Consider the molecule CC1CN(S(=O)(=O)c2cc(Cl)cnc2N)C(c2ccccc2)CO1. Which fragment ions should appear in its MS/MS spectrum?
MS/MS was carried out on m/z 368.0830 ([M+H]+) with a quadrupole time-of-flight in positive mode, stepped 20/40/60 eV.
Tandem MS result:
91.0548|9 <C7H7+>
92.0375|15 <C5H4N2+>
99.9954|26
115.0066|6
127.0064|96 <C5H4ClN2+>
143.0012|7
145.0170|7
158.0972|8 <C11H12N+>
167.0378|7
174.9736|7 <C5H4ClN2OS+>
176.1078|99 <C11H14NO+>
190.9685|13 <C5H4ClN2O2S+>
192.9840|8
230.9998|15
248.0262|42
368.0837|100 <C16H19ClN3O3S+>
Collision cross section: 176.7
